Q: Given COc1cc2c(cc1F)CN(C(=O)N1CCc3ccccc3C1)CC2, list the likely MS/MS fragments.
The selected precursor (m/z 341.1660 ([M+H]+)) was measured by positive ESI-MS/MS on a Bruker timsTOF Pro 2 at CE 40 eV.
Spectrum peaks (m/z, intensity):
142.066/100%;
160.076/77%;
193.054/30%;
208.078/20%;
117.070/19%;
190.067/14%;
115.055/11%;
165.067/9%
CCS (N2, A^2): 181.9
